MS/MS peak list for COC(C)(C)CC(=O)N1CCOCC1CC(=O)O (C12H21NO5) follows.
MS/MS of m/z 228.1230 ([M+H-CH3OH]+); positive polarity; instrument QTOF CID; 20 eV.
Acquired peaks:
83.050 100 C5H7O+
86.060 19 C4H8NO+
128.071 2 C6H10NO2+
130.051 5 C5H8NO3+
146.081 55 C6H12NO3+
168.102 9 C9H14NO2+
210.114 4 C11H16NO3+
228.124 5 C11H18NO4+
